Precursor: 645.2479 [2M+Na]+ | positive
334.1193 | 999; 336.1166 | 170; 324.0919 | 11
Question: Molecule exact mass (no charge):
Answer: 311.1288
Question: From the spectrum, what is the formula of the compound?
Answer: C16H22ClNO3
Question: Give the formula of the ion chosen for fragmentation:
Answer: C32H44Cl2N2NaO6+
Question: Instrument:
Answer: Bruker timsTOF Pro 2
Question: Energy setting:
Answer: 40 eV
Question: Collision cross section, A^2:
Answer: 250.8
